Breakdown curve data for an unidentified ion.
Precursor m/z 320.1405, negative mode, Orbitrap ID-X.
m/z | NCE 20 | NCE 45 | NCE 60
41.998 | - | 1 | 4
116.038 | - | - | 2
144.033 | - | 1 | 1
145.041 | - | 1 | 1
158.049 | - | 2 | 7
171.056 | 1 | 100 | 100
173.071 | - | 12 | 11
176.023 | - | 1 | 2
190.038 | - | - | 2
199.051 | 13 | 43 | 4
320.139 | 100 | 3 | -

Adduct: [M-H]-
Fragments: 199.051 C11H7N2O2-, 173.071 C10H9N2O-, 171.056 C10H7N2O-
Formula: C19H19N3O2
Smiles: c12ccccc1nc(CCC(=O)NC(C)c1ccccc1)[nH]c2=O
